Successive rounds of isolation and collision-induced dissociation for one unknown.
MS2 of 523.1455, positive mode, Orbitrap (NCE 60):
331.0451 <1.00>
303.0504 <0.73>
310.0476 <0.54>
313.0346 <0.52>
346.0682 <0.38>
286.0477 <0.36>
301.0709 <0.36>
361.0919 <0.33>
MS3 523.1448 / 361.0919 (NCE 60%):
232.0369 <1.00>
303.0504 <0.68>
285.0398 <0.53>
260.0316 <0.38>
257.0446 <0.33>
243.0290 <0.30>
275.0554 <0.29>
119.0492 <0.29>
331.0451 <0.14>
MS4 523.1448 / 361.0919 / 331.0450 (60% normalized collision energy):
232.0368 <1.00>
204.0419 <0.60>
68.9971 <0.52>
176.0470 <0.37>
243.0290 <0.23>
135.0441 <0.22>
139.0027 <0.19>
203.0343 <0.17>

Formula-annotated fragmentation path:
C24H27O13+, minus C6H10O5 gives C18H17O8+, minus C2H6 gives C16H11O8+
PRECURSOR_TYPE:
[M+H]+
Molecular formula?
C24H26O13
Annotated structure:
COc1cc(OC)c(-c2coc3cc(OC4OC(CO)C(O)C(O)C4O)c(OC)c(O)c3c2=O)cc1O
